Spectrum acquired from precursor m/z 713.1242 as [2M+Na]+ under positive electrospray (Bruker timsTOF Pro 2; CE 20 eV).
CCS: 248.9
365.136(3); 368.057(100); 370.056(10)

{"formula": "C17H15NO5S", "fragments": "368.057 C17H15NNaO5S+", "rdbe": "11"}
